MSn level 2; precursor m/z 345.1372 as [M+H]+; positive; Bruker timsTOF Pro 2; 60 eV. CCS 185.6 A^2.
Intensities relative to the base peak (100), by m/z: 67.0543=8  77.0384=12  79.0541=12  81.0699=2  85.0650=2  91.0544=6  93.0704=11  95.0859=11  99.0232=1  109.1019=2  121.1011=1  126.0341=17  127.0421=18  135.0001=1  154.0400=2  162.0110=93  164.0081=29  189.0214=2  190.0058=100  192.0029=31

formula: C19H21ClN2O2
smiles: O=C(NC1CCOC2(CCCC2)C1)c1ccc(Cl)c2cccnc12
